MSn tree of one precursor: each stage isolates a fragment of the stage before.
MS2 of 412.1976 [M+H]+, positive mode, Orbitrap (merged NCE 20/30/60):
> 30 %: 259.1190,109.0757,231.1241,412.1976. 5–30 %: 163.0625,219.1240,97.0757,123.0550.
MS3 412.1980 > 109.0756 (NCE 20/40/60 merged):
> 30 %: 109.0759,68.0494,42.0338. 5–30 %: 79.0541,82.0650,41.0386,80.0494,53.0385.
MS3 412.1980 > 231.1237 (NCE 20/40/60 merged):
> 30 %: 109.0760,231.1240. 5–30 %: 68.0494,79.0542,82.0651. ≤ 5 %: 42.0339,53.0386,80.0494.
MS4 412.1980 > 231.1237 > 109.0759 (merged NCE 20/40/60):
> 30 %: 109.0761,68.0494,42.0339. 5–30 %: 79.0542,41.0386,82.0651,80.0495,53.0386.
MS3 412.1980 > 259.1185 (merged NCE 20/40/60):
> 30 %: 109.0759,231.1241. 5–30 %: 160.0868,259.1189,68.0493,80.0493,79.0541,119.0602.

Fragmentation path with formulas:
C21H26N5O4+ -(C15H17N3O4)-> C6H9N2+
C21H26N5O4+ -(C9H11NO3)-> C12H15N4O+ -(C6H6N2O)-> C6H9N2+
C21H26N5O4+ -(C8H11NO2)-> C13H15N4O2+
1. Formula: C21H25N5O4
2. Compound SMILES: COc1ccc(NC(=O)Cn2c(-n3nc(C)cc3C)nc(C)c(C)c2=O)c(OC)c1
